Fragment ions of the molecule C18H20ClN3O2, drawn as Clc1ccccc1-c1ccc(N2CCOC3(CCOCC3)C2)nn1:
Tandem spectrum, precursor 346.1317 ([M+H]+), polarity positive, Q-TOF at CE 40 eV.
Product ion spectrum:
#,mass,relative abundance,Ion
1,346.132,100,C18H21ClN3O2+
2,191.038,36,C10H8ClN2+
3,232.064,27,C12H11ClN3+
4,250.074,18,C12H13ClN3O+
5,156.069,7,C10H8N2+
6,97.065,7,C6H9O+
